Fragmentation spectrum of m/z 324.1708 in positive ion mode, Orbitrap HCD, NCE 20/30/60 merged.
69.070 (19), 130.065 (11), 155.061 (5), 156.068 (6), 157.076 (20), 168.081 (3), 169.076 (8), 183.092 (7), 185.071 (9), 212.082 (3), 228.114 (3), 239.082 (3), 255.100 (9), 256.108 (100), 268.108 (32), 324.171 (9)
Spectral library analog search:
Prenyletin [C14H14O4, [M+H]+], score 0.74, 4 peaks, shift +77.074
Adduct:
[M+H]+
Candidate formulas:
C19H21N3O2 (+0.5 ppm), C14H24F3N3S (-2.4 ppm), C14H22ClN7 (+3.1 ppm); 14 CHNOPSFCl formulas within 5 ppm
What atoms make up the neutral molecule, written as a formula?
C19H21N3O2
